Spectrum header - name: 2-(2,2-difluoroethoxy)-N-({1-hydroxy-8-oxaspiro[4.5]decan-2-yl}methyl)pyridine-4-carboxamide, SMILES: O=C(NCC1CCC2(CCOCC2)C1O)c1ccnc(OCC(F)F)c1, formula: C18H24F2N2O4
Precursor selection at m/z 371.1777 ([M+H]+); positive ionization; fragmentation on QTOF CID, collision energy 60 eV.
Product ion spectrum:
77.0387;329 C6H5+|78.0337;205 C5H4N+|79.0544;524 C6H7+|83.0289;244|91.0544;999 C7H7+|93.0696;207 C7H9+|105.0701;906 C8H9+|107.0855;407 C8H11+|121.0399;267 C6H5N2O+|122.0242;280 C6H4NO2+|133.1023;196|139.0466;322|158.0418;829 C7H6F2NO+|159.0494;898 C7H7F2NO+|186.0369;901 C8H6F2NO2+|215.0635;538 C9H9F2N2O2+
CCS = 194.2
